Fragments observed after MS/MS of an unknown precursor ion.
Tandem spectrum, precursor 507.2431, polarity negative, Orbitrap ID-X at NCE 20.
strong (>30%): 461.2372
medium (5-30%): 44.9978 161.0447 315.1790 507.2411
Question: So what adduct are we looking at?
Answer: [M+HCOO]-
Question: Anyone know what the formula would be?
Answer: C22H38O10
Question: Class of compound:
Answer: Carbohydrates and carbohydrate conjugates
Question: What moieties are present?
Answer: alcohol, glycoside
Question: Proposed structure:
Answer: CC1=CCC(C(C)(C)OC2OC(COC3OC(C)C(O)C(O)C3O)C(O)C(O)C2O)CC1
